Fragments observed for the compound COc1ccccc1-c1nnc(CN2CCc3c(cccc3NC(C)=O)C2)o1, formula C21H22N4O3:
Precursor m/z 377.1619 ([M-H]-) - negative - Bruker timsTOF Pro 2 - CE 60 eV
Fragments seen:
peak_mz <- c(118.030, 171.091, 90.035, 133.040, 142.068, 132.032)
RelativeIntensity <- c(100, 12, 10, 7, 7, 6)
